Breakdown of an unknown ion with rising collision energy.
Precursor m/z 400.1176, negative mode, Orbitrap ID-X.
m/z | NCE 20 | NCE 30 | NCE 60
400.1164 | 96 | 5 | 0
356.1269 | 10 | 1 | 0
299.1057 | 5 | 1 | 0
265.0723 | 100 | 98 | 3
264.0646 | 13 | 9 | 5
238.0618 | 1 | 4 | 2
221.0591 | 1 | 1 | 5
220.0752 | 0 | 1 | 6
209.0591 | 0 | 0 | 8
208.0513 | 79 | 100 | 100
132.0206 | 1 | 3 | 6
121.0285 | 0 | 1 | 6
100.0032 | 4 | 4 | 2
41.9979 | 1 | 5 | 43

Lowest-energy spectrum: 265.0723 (C16H11NO3-) on top. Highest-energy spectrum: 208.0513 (C14H8O2-) on top.
1. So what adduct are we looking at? [M-H]-
2. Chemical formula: C24H19NO5
3. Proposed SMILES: o1c(-c2ccccc2)c(C(=O)NCC(=O)O)c2cc(OCc3ccccc3)ccc12
